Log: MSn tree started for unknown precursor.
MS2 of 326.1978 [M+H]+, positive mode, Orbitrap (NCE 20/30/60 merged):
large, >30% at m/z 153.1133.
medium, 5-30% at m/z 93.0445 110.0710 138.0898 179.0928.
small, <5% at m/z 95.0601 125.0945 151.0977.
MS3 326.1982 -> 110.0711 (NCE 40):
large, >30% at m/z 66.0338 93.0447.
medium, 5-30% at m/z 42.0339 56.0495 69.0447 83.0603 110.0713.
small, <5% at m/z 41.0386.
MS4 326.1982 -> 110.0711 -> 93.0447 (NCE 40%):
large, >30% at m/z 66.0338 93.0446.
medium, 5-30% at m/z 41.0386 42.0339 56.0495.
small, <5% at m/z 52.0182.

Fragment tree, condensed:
C18H24N5O+ -(C13H16N2O)-> C5H8N3+ -(H3N)-> C5H5N2+
{"formula": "C18H23N5O", "smiles": "Cc1cc(NC(=O)NC2Cc3ccccc3C2C)c(N(C)C)nn1", "name": "rac-1-[3-(dimethylamino)-6-methylpyridazin-4-yl]-3-[(1R,2S)-1-methyl-2,3-dihydro-1H-inden-2-yl]urea"}
